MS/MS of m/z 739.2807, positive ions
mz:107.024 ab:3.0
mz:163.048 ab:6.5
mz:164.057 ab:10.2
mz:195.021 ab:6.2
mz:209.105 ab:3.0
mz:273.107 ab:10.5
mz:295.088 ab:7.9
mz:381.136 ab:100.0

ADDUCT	[2M+Na]+
FORMULA	C18H22N4O2S
FRAGMENTS	295.088 C15H16N2NaOS+, 209.105 C12H14N2Na+, 163.048 C6H8N2NaO2+
SMILES	c1(SC(C)C(=O)N2CCNC2=O)nccn1-c1ccccc1C(C)C
INSTRUMENT	Bruker timsTOF Pro 2
COLLISION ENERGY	20/40/60 eV combined
CCS	270.2
